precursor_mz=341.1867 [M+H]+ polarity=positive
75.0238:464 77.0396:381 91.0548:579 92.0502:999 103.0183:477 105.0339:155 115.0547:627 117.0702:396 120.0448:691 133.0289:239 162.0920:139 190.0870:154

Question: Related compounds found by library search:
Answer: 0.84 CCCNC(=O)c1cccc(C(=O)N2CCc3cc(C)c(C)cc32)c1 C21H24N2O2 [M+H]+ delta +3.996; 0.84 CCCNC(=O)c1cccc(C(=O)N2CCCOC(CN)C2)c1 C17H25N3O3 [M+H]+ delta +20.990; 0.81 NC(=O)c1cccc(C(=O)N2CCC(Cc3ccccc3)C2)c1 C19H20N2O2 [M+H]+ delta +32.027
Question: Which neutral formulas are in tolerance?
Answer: C13H24N8OS (+0.1 ppm), C20H24N2O3 (+2.1 ppm), C10H22F2N8O3 (+3.3 ppm), C15H33ClN2S2 (+6.0 ppm); 41 CHNOPSFCl formulas within 10 ppm
Question: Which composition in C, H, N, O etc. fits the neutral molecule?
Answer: C20H24N2O3
Question: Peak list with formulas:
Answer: 120.0448 C7H6NO+, 117.0702 C9H9+, 115.0547 C9H7+, 103.0183 C7H3O+, 92.0502 C6H6N+, 91.0548 C7H7+, 77.0396 C6H5+, 75.0238 C6H3+
Question: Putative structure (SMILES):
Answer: CCCNC(=O)c1cccc(C(=O)NCC(O)Cc2ccccc2)c1
Question: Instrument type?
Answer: Bruker timsTOF Pro 2
Question: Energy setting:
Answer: 60 eV
Question: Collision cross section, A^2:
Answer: 192.0
